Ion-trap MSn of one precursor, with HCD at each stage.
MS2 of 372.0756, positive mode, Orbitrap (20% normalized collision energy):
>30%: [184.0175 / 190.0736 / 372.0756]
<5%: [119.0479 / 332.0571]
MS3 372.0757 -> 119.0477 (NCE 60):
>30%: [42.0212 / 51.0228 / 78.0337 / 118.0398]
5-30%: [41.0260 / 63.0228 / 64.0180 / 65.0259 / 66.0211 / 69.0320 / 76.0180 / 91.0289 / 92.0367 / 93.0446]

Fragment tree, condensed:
C16H14N5O4S+ -(C10H9N2O4S)-> C6H5N3+
adduct: [M+H]+
formula: C16H13N5O4S
name: N-(CYANOMETHYL)-N-(2,3-DIHYDRO-1,4-BENZODIOXIN-6-YL)-[1,2,4]TRIAZOLO[4,3-A]PYRIDINE-6-SULFONAMIDE
smiles: N#CCN(c1ccc2c(c1)OCCO2)S(=O)(=O)c1ccc2nncn2c1
